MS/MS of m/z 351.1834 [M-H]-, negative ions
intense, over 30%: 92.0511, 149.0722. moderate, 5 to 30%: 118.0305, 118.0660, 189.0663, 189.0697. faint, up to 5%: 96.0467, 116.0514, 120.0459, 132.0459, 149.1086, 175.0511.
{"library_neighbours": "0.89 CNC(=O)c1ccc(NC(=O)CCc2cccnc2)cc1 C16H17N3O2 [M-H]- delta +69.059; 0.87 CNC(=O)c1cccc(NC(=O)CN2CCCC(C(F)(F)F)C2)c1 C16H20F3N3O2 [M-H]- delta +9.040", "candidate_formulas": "C20H24N4O2 (+2.1 ppm), C12H25F5N4O2 (+2.6 ppm), C16H32O6S (-3.6 ppm), C17H28N4O2S (-7.4 ppm), C10H28N10S2 (-9.4 ppm); 40 CHNOPSFCl formulas within 10 ppm", "formula": "C20H24N4O2", "fragments": "149.0722 C8H9N2O-; 118.0305 C7H4NO-; 92.0511 C6H6N-", "rdbe": "11", "smiles": "CNC(=O)c1cccc(NC(=O)CN2CCN(c3ccccc3)CC2)c1", "name": "N-methyl-3-[2-(4-phenylpiperazin-1-yl)acetamido]benzamide", "instrument": "Bruker timsTOF Pro 2", "collision_energy": "60 eV", "ccs": "198.6"}
